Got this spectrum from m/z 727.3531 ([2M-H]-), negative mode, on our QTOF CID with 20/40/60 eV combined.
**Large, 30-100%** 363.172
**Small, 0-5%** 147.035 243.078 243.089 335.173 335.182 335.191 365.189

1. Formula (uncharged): C22H24N2O3
2. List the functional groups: amide, lactam, benzene ring, pyrrolidine
3. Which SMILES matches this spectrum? CCC(c1ccccc1)C1CCCN1C(=O)c1ccc2c(c1)NC(=O)CO2
4. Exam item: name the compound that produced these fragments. 6-[2-(1-phenylpropyl)pyrrolidine-1-carbonyl]-3,4-dihydro-2H-1,4-benzoxazin-3-one
